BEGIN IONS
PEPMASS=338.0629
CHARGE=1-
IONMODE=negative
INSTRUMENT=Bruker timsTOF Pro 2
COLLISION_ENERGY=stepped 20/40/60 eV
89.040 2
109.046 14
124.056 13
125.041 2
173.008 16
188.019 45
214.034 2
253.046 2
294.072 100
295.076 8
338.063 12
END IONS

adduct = [M-H]-
formula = C14H14FN3O4S
smiles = Cc1ccc(S(=O)(=O)N2CC(c3cc(C(=O)O)[nH]n3)C2)cc1F
name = 3-[1-(3-fluoro-4-methylbenzenesulfonyl)azetidin-3-yl]-1H-pyrazole-5-carboxylic acid
